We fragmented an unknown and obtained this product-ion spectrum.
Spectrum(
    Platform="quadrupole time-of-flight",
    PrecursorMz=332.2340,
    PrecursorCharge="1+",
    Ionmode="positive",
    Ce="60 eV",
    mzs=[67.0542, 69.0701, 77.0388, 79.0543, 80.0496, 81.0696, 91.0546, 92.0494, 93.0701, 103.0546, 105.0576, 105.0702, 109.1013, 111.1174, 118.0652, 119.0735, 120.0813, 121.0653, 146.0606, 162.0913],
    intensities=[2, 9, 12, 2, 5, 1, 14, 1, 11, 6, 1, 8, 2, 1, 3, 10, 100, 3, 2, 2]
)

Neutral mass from [M+H]+: 332.2340 - 1.0073 = 331.2267 Da.
10 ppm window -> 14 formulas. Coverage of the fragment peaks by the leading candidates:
C12H29N9S +0.2 ppm, 91%
C19H29N3O2 +2.3 ppm, 99%
C12H26FN9O +6.9 ppm, 93%
C24H29N -9.9 ppm, 96%
For C19H29N3O2, m/z 121.0653 corresponds to C8H9O+; C24H29N offers no such fragment.
Since C19H29N3O2 explains more fragment intensity than any rival, it was chosen (+2.3 ppm, RDBE 7).
Working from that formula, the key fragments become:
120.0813 C8H10N+, loss of C11H20N2O2
119.0735 C8H9N+, loss of C11H21N2O2
93.0701 C7H9+, loss of C12H21N3O2
91.0546 C7H7+, loss of C12H23N3O2; benzyl/tropylium
77.0388 C6H5+, loss of C13H25N3O2; phenyl
So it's CC(=O)NCc1cccc(CNC(=O)NCC2CCC(C)CC2)c1, which fits C19H29N3O2.
